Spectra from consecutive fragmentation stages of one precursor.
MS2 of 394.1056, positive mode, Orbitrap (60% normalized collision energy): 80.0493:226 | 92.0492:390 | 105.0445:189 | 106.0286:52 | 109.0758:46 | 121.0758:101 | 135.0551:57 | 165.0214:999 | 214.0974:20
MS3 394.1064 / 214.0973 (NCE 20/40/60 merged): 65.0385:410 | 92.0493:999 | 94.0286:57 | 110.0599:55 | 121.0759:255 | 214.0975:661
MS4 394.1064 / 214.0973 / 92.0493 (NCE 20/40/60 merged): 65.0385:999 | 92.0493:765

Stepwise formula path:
C20H17ClN5O2+, minus C8H5ClN2O gives C12H12N3O+, minus C6H6N2O gives C6H6N+
ADDUCT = [M+H]+
FORMULA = C20H16ClN5O2
SMILES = O=C(NCc1cccnc1)c1cccn1Cc1noc(-c2ccc(Cl)cc2)n1
NAME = 1-{[5-(4-CHLOROPHENYL)-1,2,4-OXADIAZOL-3-YL]METHYL}-N-[(PYRIDIN-3-YL)METHYL]-1H-PYRROLE-2-CARBOXAMIDE
